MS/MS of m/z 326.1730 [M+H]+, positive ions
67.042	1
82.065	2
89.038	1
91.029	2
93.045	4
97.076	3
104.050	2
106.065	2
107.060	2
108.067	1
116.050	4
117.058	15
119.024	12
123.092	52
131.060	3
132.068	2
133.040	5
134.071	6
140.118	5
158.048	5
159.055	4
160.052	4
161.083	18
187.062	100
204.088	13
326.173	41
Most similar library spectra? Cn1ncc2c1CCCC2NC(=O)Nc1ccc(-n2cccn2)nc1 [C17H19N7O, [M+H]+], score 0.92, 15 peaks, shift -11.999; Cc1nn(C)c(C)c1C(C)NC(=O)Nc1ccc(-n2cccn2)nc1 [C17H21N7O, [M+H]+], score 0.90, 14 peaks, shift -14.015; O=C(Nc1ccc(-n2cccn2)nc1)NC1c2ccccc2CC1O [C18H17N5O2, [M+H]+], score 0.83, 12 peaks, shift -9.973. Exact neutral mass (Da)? 325.1651. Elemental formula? C16H19N7O. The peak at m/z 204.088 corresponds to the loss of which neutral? C7H10N2. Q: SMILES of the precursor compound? Cc1c(C(C)NC(=O)Nc2ccc(-n3cccn3)nc2)cnn1C. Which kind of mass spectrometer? Bruker timsTOF Pro 2. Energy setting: stepped 20/40/60 eV. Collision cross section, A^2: 181.1.
